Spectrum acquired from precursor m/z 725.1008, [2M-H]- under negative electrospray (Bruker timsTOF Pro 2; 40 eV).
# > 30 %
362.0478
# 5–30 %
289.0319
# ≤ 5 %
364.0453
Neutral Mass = 363.0543
Formula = C14H18ClNO6S
Fragments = 362.0478 C14H17ClNO6S-
Smiles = O=C(O)CNS(=O)(=O)c1cc(Cl)ccc1OCC1CCCCO1
